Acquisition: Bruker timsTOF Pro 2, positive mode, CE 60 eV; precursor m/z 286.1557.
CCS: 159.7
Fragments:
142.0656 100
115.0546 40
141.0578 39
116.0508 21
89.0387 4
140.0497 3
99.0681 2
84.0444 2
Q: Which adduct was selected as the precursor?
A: [M+H]+
Q: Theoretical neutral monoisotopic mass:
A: 285.1477
Q: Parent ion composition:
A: C16H20N3O2+
Q: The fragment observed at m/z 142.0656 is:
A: C10H8N+
Q: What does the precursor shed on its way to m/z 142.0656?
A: C6H12N2O2
Q: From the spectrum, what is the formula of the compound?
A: C16H19N3O2
Q: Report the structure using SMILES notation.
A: CC1OCCN(Cc2cccc3cccnc23)C1C(N)=O
